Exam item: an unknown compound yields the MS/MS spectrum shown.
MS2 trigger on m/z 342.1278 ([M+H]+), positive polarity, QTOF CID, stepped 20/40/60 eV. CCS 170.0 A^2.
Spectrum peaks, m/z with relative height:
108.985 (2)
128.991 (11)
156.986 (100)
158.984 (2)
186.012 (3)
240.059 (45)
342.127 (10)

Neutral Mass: 341.1194
Precursor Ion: C17H22ClFNO3+
Fragments: 240.059 C12H12ClFNO+, 156.986 C7H3ClFO+, 128.991 C6H3ClF+
Formula: C17H21ClFNO3
Rdbe: 7
Groups: amide; benzene ring; piperidine; aryl fluoride; aryl chloride
Smiles: O=C(c1c(F)cccc1Cl)N1CCC(OCC2CCCO2)CC1
Name: 1-(2-chloro-6-fluorobenzoyl)-4-[(oxolan-2-yl)methoxy]piperidine
